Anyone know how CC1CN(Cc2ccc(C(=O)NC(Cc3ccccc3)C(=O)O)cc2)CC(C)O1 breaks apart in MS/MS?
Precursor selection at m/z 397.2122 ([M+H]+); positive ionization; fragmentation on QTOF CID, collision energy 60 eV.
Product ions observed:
# strong (above 30% of base peak)
106.066
# medium (5-30%)
77.039 90.047 91.055 118.042 134.060
# weak (below 5%)
79.055 89.039 107.050 147.068 165.071 166.078
